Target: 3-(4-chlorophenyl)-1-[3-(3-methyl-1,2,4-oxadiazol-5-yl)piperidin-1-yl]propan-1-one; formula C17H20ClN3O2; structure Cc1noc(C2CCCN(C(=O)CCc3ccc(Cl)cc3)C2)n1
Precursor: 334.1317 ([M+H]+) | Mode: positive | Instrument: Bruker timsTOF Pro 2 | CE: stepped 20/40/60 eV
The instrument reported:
{"msms": {"77.039": 0.02, "82.065": 0.04, "84.081": 0.06, "103.055": 0.12, "112.076": 0.02, "125.016": 0.39, "125.071": 0.03, "139.032": 0.26, "139.087": 0.39, "151.087": 0.04, "168.114": 1.00, "334.133": 0.88}}
